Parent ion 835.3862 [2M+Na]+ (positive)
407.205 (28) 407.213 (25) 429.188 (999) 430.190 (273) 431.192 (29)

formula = C21H25F3N4O
instrument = Bruker timsTOF Pro 2
collision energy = 40 eV
ccs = 276.6
